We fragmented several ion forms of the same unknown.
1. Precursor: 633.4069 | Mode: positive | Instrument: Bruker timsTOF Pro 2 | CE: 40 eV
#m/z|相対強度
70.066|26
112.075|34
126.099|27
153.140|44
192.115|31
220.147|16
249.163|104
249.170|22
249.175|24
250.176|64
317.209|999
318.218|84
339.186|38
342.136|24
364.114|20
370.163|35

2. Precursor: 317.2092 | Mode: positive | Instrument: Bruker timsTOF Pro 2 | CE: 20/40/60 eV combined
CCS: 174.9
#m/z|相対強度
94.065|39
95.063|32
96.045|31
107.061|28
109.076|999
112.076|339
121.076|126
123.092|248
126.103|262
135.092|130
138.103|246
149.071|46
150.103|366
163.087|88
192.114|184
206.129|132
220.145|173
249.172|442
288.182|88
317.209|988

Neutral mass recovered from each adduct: 316.1998 from 633.4069 as [2M+H]+, 316.2019 from 317.2092 as [M+H]+.
Q: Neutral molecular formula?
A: C16H24N6O
Q: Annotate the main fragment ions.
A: from the [M+H]+ precursor, 249.172 C13H21N4O+, 150.103 C8H12N3+, 126.103 C6H12N3+, 112.076 C6H10NO+, 109.076 C6H9N2+
Q: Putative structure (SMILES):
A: O=C(C1CNCC1c1cnn(C)c1C)N(C)CCn1cccn1
